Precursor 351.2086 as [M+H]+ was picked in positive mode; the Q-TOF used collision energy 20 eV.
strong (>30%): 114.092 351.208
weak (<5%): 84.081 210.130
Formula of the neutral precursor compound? C19H27FN2O3. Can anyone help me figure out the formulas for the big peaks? 114.092 C6H12NO+. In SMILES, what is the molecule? CCN1CCOCC1C(=O)N1CCC(O)(Cc2cccc(F)c2)CC1.
